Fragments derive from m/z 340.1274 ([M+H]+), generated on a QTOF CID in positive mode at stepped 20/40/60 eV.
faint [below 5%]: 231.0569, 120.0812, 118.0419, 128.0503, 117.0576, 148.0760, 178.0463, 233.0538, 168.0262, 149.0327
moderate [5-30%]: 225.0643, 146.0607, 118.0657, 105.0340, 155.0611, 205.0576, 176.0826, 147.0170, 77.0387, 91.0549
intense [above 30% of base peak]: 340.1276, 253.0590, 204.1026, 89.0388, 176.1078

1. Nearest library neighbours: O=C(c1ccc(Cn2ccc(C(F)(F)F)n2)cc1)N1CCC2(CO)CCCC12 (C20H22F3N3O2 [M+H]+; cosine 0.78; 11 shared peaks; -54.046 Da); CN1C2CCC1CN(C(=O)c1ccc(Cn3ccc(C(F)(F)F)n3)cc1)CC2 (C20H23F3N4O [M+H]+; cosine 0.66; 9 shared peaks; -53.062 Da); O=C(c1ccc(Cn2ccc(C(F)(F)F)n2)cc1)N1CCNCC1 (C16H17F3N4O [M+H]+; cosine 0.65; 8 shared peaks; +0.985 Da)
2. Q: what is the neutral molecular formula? C16H16F3N3O2
3. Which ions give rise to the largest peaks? 253.0590 C12H8F3N2O+; 225.0643 C11H8F3N2+; 205.0576 C11H7F2N2+; 204.1026 C12H14NO2+; 147.0170 C5H2F3N2+; 118.0657 C8H8N+; 105.0340 C7H5O+; 89.0388 C7H5+
4. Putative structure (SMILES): C1C(CO)CN1C(=O)c1ccc(Cn2ccc(C(F)(F)F)n2)cc1
